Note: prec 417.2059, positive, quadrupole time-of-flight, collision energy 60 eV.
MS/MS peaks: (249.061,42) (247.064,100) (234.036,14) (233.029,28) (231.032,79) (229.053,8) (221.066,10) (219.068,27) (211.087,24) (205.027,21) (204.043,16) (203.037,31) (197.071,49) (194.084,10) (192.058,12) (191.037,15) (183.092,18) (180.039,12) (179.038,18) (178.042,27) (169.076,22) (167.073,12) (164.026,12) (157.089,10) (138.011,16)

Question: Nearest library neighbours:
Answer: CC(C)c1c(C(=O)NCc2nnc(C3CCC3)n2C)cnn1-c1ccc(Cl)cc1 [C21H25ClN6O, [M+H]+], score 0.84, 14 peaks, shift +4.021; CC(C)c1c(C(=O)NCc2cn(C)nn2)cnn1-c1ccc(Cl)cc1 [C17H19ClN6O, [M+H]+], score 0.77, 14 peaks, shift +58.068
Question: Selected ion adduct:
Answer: [M+H]+
Question: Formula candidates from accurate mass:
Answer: C22H29ClN4O2 (+1.7 ppm), C14H27F3N6O5 (-2.1 ppm), C12H30ClFN10OS (-2.7 ppm), C19H33Cl2F3N2 (+3.2 ppm), C13H28F3N8O2P (-9.3 ppm); 115 CHNOPSFCl formulas within 10 ppm
Question: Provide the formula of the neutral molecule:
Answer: C22H29ClN4O2
Question: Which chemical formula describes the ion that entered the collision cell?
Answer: C22H30ClN4O2+
Question: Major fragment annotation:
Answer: 247.064 C13H12ClN2O+; 231.032 C12H8ClN2O+; 219.068 C12H12ClN2+; 203.037 C11H8ClN2+; 197.071 C12H9N2O+
Question: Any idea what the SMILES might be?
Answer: CC(C)C(=O)N1CCC(NC(=O)c2cnn(-c3cccc(Cl)c3)c2C(C)C)CC1
